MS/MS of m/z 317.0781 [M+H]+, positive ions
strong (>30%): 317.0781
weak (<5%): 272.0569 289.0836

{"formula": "C16H16N2OS2", "precursor_ion": "C16H17N2OS2+", "fragments": "289.0836 C15H17N2S2+", "neutral_losses": "CO (carbon monoxide) to 289.0836", "rdbe": "10", "smiles": "CC1N=C(c2cccs2)c2c(sc3c2CCCC3)NC1=O", "instrument": "Orbitrap ID-X", "collision_energy": "NCE 20"}
